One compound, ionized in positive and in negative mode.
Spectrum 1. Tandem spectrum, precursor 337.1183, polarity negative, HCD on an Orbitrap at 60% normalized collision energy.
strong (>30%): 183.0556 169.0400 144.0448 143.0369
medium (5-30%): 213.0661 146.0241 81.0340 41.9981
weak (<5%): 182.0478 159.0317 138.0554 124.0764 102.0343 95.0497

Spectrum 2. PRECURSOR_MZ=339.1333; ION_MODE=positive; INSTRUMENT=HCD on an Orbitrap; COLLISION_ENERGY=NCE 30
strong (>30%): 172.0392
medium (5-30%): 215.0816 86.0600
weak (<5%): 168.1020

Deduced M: 338.1256 from 337.1183 as [M-H]-; 338.1260 from 339.1333 as [M+H]+.
Suggest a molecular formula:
C19H18N2O4
Which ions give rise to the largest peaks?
from the [M-H]- precursor, 183.0556 C11H7N2O-; 169.0400 C10H5N2O-; 144.0448 C9H6NO-; 143.0369 C9H5NO-; 41.9981 CNO-
Proposed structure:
c1(C(=O)N2CCOCC2c2ccc(C)o2)c[nH]c(=O)c2ccccc12
